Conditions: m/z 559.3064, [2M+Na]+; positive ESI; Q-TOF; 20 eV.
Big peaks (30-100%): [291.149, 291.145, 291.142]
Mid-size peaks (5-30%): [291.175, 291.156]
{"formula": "C17H20N2O"}
